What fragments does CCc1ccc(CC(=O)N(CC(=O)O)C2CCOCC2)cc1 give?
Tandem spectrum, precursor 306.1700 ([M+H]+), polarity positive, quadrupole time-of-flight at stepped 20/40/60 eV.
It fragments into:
76.0402  2 C2H6NO2+, 77.0395  2 C6H5+, 85.0658  2 C5H9O+, 88.0399  13 C3H6NO2+, 91.0549  24 C7H7+
103.0548  4 C8H7+, 104.0626  6 C8H8+, 114.0918  4 C6H12NO+, 117.0703  7 C9H9+, 119.0861  88 C9H11+
160.0975  100 C7H14NO3+, 222.1133  4 C12H16NO3+, 306.1711  3 C17H24NO4+
CCS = 250.9
